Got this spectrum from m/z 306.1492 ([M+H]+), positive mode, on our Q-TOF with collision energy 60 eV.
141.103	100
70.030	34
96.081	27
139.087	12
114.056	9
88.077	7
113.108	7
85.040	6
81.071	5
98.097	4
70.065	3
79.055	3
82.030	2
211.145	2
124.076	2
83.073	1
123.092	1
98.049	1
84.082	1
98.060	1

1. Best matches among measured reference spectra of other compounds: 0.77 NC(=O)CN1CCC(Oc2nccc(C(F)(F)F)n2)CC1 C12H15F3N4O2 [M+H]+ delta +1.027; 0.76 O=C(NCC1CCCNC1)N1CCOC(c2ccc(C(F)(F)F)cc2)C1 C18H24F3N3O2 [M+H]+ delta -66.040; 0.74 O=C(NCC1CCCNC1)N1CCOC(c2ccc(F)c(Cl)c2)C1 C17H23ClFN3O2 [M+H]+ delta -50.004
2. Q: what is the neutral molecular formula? C12H23N3O4S
3. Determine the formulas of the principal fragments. 141.103 C7H13N2O+; 96.081 C6H10N+; 70.030 C3H4NO+
4. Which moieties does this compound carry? sulfonamide, urea, piperidine, morpholine
5. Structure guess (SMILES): CS(=O)(=O)NCC1CCCCN1C(=O)N1CCOCC1
6. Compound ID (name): N-{[1-(morpholine-4-carbonyl)piperidin-2-yl]methyl}methanesulfonamide
